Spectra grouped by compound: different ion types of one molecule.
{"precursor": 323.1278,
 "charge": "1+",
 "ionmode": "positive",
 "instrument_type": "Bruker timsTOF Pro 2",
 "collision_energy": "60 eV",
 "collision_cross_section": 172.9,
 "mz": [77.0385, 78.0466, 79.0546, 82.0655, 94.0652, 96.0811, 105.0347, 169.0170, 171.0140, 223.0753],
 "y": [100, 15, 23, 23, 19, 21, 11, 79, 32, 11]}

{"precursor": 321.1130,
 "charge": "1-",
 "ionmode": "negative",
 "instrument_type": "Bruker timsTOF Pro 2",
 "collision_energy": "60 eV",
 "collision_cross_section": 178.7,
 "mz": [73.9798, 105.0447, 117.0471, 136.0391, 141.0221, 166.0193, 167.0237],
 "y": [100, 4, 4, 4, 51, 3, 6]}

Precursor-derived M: 322.1205 from 323.1278 as [M+H]+, 322.1203 from 321.1130 as [M-H]-.
Question: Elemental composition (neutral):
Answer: C15H19ClN4O2
Question: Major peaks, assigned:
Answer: from the [M-H]- precursor, 166.0193 C7H5ClN3-, 141.0221 C6H6ClN2-, 136.0391 C7H6NO2-, 105.0447 C6H5N2-
Question: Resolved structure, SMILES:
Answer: CN1CC2CCC(CC1=O)N2C(=O)c1[nH]nc(C2CC2)c1Cl
